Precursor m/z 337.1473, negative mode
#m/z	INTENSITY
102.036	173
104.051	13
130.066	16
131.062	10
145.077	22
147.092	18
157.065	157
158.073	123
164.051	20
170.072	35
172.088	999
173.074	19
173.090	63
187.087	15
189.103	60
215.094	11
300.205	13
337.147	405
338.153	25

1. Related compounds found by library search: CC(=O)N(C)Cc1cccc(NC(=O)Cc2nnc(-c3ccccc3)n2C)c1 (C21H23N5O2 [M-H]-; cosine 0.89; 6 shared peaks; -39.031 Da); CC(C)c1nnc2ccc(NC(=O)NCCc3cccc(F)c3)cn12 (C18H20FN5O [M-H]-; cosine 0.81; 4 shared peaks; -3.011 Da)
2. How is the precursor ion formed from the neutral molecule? [M-H]-
3. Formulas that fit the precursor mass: C19H19FN4O (+0.8 ppm), C21H23ClN2 (-1.2 ppm), C9H20F2N10S (-4.6 ppm), C11H20F2N6O4 (+9.4 ppm); 49 CHNOPSFCl formulas within 10 ppm
4. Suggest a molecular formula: C19H19FN4O
5. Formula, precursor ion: C19H18FN4O-
6. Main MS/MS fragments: 172.088 C10H10N3-; 170.072 C10H8N3-; 158.073 C9H8N3-
7. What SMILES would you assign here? c1(-c2ccccc2)nc(C)nn1CC(=O)NCCc1ccc(F)cc1
8. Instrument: Bruker timsTOF Pro 2
9. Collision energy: stepped 20/40/60 eV
10. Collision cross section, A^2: 187.3
